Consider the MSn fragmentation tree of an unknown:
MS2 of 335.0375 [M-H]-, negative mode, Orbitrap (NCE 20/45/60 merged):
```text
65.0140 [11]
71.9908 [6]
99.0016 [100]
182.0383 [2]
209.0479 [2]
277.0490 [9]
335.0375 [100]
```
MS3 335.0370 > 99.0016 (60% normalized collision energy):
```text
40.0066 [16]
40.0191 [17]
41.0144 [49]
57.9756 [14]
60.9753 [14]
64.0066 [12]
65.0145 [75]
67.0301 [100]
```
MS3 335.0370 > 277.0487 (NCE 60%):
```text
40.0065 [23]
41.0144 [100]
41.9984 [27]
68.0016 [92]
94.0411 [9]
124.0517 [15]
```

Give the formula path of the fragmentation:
C14H12ClN4O2S- -(C11H9ClN2O2)-> C3H3N2S-
C14H12ClN4O2S- -(C2H2S)-> C12H10ClN4O2-
1. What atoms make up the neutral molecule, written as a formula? C14H13ClN4O2S
2. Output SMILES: O=C(CN1CCN(c2cccc(Cl)c2)C1=O)Nc1nccs1
